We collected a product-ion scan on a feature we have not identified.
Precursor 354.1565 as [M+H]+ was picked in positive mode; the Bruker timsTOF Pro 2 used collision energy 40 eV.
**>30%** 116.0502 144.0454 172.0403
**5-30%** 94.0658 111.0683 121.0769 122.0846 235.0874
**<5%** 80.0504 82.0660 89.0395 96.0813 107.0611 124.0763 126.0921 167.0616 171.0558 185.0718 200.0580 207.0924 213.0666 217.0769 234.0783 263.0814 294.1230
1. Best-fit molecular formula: C18H19N5O3
2. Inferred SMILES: COC1CN(C(=O)c2cc(O)nc3ccccc23)CC1c1cn(C)nn1
